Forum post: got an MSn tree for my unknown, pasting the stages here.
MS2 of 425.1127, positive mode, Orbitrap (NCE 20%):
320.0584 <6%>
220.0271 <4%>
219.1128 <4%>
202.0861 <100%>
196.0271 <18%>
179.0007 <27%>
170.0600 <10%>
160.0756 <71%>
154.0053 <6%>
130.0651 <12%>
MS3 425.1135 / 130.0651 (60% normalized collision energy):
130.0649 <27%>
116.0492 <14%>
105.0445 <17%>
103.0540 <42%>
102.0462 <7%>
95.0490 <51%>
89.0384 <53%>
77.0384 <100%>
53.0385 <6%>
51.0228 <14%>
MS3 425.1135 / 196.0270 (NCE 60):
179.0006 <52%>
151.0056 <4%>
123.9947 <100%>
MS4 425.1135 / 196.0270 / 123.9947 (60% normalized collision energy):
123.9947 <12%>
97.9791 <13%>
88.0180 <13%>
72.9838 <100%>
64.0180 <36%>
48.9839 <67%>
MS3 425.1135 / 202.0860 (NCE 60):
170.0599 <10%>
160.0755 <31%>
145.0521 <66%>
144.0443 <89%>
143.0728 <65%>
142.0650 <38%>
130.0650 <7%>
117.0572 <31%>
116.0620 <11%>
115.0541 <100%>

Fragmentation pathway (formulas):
C20H18ClN6O3+, minus C11H10ClN5O3 gives C9H8N+
C20H18ClN6O3+, minus C8H6ClN5O gives C12H12NO2+
- Ion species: [M+H]+
- What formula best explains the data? C20H17ClN6O3
- What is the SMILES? COC(=O)C(Cc1c[nH]c2ccccc12)NC(=O)c1ccc(Cl)cc1-n1cnnn1
